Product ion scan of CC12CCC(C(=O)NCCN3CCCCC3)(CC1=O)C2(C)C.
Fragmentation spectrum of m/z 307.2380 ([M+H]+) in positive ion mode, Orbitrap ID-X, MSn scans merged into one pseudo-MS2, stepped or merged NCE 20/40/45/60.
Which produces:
-----
pic 307.2380 intensité 0.16
pic 222.1488 intensité 1.00
pic 194.1538 intensité 0.52
pic 138.0912 intensité 0.20
pic 137.0707 intensité 0.10
pic 112.1119 intensité 0.05
pic 112.0755 intensité 0.10
pic 67.0541 intensité 0.18
-----
